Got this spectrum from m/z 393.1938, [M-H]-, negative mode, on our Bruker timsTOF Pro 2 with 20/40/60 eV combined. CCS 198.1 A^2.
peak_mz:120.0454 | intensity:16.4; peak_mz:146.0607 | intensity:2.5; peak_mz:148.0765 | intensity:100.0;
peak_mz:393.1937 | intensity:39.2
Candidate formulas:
C22H26N4O3 (+1.5 ppm), C15H23FN10O2 (+5.4 ppm), C27H26N2O (-8.7 ppm); 71 CHNOPSFCl formulas within 10 ppm
Elemental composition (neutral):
C22H26N4O3
Canonical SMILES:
O=C(CCC(=O)N1CCCc2cccc(O)c21)N1CCN(c2ccccn2)CC1
